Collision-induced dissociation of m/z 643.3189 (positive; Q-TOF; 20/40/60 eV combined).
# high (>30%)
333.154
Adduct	[2M+Na]+
Formula	C14H22N4O4
